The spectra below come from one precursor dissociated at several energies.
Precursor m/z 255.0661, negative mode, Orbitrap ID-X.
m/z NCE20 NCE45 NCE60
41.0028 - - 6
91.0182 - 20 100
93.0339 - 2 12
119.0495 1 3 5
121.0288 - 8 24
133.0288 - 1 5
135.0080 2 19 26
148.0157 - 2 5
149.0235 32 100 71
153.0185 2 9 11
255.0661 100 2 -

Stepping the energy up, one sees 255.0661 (C15H11O4-) lose its lead to 91.0182 (C6H3O-).
1. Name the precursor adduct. [M-H]-
2. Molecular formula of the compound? C15H12O4
3. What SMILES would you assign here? O=C1c2ccc(O)cc2OCC1c1ccc(O)cc1
4. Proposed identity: s-dihydrodaidzein
5. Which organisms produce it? Pericopsis mooniana, Glycyrrhiza uralensis
